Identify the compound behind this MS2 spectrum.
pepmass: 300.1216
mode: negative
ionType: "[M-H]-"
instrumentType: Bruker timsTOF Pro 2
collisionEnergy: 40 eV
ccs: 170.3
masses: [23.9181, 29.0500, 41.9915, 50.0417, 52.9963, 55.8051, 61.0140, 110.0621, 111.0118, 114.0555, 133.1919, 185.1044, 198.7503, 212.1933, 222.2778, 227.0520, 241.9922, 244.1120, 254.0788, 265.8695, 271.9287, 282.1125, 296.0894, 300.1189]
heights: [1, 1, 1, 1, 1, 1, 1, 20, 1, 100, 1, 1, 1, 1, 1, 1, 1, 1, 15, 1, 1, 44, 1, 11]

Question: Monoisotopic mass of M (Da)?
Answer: 301.1290
Question: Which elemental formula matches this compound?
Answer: C15H18F3NO2
Question: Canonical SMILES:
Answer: O=C(O)C1CCCN1CCCc1ccc(C(F)(F)F)cc1
